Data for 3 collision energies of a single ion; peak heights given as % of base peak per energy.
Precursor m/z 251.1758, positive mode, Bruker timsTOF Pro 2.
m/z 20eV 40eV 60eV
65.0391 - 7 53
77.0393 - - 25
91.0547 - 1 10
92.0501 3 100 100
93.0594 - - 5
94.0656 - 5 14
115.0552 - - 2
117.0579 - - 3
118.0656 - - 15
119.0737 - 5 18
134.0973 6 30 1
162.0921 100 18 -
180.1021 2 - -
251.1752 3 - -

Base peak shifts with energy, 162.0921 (C10H12NO+) first, then 92.0501 (C6H6N+) at the top of the ramp.
1. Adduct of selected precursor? [M+H]+
2. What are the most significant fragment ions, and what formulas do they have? 162.0921 C10H12NO+; 134.0973 C9H12N+; 119.0737 C8H9N+; 118.0656 C8H8N+; 94.0656 C6H8N+; 92.0501 C6H6N+; 77.0393 C6H5+
3. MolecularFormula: C14H22N2O2
4. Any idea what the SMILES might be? CCC(CO)NC(=O)c1cccc(NC(C)C)c1
5. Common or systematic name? N-(1-hydroxybutan-2-yl)-3-[(propan-2-yl)amino]benzamide
